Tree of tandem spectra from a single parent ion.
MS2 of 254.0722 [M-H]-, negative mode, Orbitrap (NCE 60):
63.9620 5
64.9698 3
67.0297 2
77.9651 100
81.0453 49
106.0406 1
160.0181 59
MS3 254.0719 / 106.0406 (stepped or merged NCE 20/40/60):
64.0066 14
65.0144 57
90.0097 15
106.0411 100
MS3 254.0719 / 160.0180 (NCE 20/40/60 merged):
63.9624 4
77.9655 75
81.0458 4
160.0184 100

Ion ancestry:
C9H12N5O2S-, minus C5H6N2 gives C4H6N3O2S-
Give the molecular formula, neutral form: C9H13N5O2S
Canonical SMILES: Cc1[nH]ncc1CNS(=O)(=O)c1cn(C)cn1
